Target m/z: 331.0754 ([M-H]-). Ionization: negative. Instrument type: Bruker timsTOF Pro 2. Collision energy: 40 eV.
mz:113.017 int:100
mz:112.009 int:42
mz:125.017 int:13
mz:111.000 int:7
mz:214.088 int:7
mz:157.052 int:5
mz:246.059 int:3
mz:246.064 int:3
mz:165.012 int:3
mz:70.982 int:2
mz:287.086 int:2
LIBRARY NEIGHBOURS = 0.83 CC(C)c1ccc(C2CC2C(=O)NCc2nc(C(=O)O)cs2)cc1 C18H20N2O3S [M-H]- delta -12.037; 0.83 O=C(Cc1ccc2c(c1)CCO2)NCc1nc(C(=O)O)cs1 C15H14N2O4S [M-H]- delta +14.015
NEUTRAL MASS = 332.0831
FORMULA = C16H16N2O4S
FRAGMENTS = 125.017 C5H5N2S-; 113.017 C4H5N2S-; 111.000 C4H3N2S-
SMILES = COc1ccccc1C1CC1C(=O)NCc1nc(C(=O)O)cs1
